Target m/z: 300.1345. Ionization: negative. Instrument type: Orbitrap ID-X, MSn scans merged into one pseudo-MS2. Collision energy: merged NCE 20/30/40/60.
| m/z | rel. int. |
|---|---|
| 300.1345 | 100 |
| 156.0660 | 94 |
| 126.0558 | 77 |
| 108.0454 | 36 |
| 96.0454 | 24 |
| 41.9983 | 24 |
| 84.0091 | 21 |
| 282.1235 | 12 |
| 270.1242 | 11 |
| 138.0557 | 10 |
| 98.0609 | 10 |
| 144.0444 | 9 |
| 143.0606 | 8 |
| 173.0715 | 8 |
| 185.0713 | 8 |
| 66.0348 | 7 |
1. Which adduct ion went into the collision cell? [M-H]-
2. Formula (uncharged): C16H19N3O3
3. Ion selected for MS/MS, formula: C16H18N3O3-
4. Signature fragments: 41.9983 = cyanate
5. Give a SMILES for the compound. O=C(NCC(O)c1ccc(-n2cccn2)cc1)C1CCOC1
